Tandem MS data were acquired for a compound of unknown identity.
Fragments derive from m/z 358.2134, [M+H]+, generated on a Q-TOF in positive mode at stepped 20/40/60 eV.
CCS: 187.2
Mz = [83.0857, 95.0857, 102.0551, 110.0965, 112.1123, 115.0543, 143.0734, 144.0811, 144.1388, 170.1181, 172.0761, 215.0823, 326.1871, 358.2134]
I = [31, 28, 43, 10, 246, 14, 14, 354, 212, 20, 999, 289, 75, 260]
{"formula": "C20H27N3O3", "smiles": "COC1(C)CCCN(C(=O)NCc2cc3ccccc3n(C)c2=O)CC1"}
